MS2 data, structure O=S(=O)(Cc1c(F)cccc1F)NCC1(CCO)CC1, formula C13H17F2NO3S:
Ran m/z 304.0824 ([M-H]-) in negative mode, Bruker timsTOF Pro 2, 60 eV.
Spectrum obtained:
Dominant, > 30 %	110.040, 186.074
Intermediate, 5–30 %	64.971 [HO2S-], 81.036, 124.033
Minor, ≤ 5 %	185.996
